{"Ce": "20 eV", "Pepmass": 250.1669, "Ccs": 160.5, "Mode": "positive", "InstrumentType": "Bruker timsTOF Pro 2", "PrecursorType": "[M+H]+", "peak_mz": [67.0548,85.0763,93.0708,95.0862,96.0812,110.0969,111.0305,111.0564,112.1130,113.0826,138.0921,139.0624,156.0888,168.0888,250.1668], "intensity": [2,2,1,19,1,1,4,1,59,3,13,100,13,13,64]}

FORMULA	C12H19N5O
SMILES	CCn1cc(NC(=O)N2CCCC3(CC3)C2)nn1
NAME	N-(1-ethyl-1H-1,2,3-triazol-4-yl)-5-azaspiro[2.5]octane-5-carboxamide
